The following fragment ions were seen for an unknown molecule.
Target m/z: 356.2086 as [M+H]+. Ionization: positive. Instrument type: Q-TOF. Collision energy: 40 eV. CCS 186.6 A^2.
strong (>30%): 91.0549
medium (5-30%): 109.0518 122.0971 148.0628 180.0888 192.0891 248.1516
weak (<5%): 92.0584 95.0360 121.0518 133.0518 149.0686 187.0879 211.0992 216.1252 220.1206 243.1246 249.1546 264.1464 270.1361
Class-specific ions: 91.0549 = benzyl/tropylium
Write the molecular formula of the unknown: C19H25N5O2
In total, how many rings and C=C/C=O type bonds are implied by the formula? 10
Structural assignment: n1cnn2c(N(Cc3ccccc3)CC(C)(O)CC)cc(COC)nc12
